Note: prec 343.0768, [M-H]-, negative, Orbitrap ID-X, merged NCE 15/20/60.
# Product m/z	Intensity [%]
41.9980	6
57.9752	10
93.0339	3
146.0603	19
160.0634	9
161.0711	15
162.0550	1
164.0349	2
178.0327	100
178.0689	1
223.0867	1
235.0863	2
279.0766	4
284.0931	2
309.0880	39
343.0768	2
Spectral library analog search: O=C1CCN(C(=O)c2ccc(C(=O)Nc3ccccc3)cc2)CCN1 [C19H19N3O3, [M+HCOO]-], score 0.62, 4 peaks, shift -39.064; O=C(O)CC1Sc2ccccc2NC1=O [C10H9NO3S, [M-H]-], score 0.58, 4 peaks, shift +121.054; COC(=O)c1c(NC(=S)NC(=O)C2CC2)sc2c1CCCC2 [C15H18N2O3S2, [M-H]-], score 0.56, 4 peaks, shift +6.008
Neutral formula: C17H16N2O4S
Which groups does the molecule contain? amide, phenol, aniline nitrogen, benzene ring
Identify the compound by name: N-[(2-hydroxy-3,5-dimethylphenyl)carbamothioyl]-1,3-benzodioxole-5-carboxamide
SMILES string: Cc1cc(C)c(O)c(NC(=S)NC(=O)c2ccc3c(c2)OCO3)c1
